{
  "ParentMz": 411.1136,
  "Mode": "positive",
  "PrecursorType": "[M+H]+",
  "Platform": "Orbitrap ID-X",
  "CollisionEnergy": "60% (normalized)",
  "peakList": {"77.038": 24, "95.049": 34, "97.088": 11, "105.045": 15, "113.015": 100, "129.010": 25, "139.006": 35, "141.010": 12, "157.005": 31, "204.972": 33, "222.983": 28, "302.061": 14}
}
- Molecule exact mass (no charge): 410.1067
- What's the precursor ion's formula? C19H24ClN2O4S+
- Formula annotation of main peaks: 204.972 C7H6ClO3S+; 129.010 C6H6ClO+; 113.015 C6H6Cl+; 95.049 C6H7O+; 77.038 C6H5+
- Top-ranked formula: C19H23ClN2O4S
- Structure, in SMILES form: COc1ccc(Cl)cc1S(=O)(=O)N1CCC(COc2ccncc2C)CC1
